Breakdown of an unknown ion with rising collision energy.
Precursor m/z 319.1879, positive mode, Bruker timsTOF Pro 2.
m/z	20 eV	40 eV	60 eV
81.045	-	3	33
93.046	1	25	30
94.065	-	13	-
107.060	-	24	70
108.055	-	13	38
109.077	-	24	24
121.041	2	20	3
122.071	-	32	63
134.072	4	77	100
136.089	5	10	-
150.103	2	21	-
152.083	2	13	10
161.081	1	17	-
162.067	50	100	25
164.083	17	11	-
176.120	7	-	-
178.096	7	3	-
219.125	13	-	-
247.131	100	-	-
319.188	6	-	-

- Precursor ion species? [M+H]+
- Label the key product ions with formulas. 247.131 C11H15N6O+, 219.125 C11H15N4O+, 164.083 C8H10N3O+, 162.067 C8H8N3O+, 94.065 C6H8N+, 81.045 C4H5N2+
- Give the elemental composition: C15H22N6O2
- Structure, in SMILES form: c1cc(-n2nnc(C(=O)N3CC(C)OCC3(C)C)c2C)nn1C
